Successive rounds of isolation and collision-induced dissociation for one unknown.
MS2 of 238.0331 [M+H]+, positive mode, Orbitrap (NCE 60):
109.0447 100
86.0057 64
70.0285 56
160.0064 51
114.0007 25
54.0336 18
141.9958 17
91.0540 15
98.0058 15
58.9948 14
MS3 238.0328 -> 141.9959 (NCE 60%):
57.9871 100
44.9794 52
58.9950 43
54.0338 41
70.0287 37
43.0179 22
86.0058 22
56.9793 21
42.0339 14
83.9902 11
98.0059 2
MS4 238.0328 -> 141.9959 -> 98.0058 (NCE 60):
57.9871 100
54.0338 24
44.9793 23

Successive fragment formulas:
C11H9FNO2S+ -(C6H5F)-> C5H4NO2S+ -(CO2)-> C4H4NS+
formula: C11H8FNO2S
smiles: c1(Cc2ccc(F)cc2)ncc(C(=O)O)s1
